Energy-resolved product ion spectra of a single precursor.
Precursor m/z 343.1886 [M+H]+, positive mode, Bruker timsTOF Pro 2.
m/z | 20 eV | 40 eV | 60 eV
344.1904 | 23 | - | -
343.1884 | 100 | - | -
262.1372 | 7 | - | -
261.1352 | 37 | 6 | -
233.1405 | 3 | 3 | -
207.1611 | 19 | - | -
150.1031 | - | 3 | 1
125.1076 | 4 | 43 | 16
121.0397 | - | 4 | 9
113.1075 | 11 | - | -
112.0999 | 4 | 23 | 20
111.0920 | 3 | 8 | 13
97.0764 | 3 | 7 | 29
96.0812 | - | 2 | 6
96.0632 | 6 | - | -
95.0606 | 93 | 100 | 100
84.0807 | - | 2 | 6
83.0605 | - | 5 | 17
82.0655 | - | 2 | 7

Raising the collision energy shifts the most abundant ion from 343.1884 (C17H23N6O2+) to 95.0606 (C5H7N2+).
Exercise: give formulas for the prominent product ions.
261.1352 C13H17N4O2+; 207.1611 C11H19N4+; 125.1076 C7H13N2+; 113.1075 C6H13N2+; 112.0999 C6H12N2+; 111.0920 C6H11N2+; 97.0764 C5H9N2+; 95.0606 C5H7N2+
Determine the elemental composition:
C17H22N6O2
Proposed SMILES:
CC1CN(Cc2nc(-c3ccco3)no2)CCN1Cc1nccn1C
